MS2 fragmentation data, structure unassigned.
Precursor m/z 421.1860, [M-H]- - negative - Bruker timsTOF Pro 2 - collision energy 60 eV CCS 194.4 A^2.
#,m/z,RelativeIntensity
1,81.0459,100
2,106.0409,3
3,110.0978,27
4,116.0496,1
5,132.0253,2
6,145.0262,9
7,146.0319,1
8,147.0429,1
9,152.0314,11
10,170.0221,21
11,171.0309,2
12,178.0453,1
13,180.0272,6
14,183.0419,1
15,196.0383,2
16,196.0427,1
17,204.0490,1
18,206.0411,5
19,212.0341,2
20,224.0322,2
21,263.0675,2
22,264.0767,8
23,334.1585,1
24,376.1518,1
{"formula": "C21H25F3N4O2", "smiles": "n1(C(CC)CC)nc(C)cc1C(=O)N1CCNC(=O)C1c1ccc(C(F)(F)F)cc1", "name": "4-[3-methyl-1-(pentan-3-yl)-1H-pyrazole-5-carbonyl]-3-[4-(trifluoromethyl)phenyl]piperazin-2-one"}
